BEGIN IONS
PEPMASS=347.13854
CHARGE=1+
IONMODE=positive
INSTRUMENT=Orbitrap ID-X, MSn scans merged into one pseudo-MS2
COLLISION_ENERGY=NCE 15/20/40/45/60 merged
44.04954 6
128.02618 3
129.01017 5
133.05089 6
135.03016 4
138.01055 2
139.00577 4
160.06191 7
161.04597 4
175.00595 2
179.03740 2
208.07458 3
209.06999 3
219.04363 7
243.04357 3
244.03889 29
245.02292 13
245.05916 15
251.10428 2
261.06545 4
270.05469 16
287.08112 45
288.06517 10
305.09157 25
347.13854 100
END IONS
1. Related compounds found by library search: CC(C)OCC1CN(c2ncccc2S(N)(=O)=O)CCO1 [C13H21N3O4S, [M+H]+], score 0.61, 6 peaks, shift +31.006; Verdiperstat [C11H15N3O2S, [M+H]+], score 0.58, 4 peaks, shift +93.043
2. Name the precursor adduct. [M+H]+
3. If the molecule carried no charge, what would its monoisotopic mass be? 346.1309
4. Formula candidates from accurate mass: C16H19ClN6O (+1.1 ppm), C14H15FN8O2 (+3.1 ppm), C11H19ClF4N6 (+4.8 ppm); 41 CHNOPSFCl formulas within 5 ppm
5. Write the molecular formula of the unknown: C16H19ClN6O
6. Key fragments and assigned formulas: 305.09157 C13H14ClN6O+; 287.08112 C13H12ClN6+; 244.03889 C11H7ClN5+
7. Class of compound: Purines and purine derivatives
8. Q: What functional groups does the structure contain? alcohol; aniline nitrogen; benzene ring; imidazole; pyrimidine; aryl chloride
9. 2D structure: CC(C)n1cnc2c(Nc3cccc(Cl)c3)nc(NCCO)nc21
